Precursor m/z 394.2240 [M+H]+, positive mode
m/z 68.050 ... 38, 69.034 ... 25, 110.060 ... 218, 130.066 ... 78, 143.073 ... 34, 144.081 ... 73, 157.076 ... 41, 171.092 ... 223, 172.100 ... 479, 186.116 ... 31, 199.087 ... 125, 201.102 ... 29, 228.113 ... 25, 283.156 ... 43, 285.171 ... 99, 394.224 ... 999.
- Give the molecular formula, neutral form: C22H27N5O2
- Looking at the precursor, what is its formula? C22H28N5O2+
- Main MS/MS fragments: 285.171 C16H21N4O+; 283.156 C16H19N4O+; 199.087 C12H11N2O+; 172.100 C11H12N2+; 171.092 C11H11N2+; 157.076 C10H9N2+; 130.066 C9H8N+; 110.060 C6H8NO+
- Top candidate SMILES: Cc1noc(C)c1CN1CCN(C(=O)c2cc(N(C)C)nc3ccccc23)CC1
- Instrument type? Bruker timsTOF Pro 2
- Which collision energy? 20/40/60 eV combined
- Collision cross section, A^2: 203.9
